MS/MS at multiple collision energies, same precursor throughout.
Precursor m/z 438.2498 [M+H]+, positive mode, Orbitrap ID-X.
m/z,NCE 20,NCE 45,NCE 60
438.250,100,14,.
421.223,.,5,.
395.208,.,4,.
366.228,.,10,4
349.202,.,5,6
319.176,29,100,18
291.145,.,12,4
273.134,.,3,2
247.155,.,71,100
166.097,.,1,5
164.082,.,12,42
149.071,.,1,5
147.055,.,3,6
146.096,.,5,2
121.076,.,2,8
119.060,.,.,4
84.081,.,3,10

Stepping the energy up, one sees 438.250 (C24H32N5O3+) lose its lead to 247.155 (C13H19N4O+).
formula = C24H31N5O3
smiles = CCOC(=O)N1CCC(NC(=O)c2ccnc(N3CCNC(c4ccccc4)C3)c2)CC1
name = ETHYL 4-[2-(3-PHENYLPIPERAZIN-1-YL)PYRIDINE-4-AMIDO]PIPERIDINE-1-CARBOXYLATE
